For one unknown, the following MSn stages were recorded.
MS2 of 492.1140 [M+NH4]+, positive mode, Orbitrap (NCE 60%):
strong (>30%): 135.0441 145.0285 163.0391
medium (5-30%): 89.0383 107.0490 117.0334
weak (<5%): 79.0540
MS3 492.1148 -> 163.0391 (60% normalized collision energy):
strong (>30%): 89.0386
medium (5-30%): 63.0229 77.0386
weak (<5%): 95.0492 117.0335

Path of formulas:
C22H22NO12+ -(C13H15NO9)-> C9H7O3+
What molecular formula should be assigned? C22H18O12
What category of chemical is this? Carboxylic acids and derivatives / Tetracarboxylic acids and derivatives
Write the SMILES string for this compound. O=C(C=Cc1ccc(O)c(O)c1)OC(C(=O)O)C(OC(=O)C=Cc1ccc(O)c(O)c1)C(=O)O
Which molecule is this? Chicoric acid
Typical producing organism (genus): Echinacea
